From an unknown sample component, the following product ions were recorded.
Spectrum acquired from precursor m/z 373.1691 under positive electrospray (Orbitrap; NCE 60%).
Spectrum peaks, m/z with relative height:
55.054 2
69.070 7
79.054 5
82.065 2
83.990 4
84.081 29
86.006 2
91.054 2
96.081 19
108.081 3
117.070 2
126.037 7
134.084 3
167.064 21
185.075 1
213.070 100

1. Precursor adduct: [M+H]+
2. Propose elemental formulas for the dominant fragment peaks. 167.064 C8H11N2S+, 84.081 C5H10N+, 69.070 C5H9+
3. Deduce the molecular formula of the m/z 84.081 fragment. C5H10N+
4. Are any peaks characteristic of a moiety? 91.054 = benzyl/tropylium; 84.081 = tetrahydropyridinium (piperidine type)
5. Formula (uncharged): C19H24N4O2S
6. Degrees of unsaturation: 10
7. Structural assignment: C1CCN(c2nc(C(=O)NC(C(N)=O)C(C)c3ccccc3)cs2)CC1
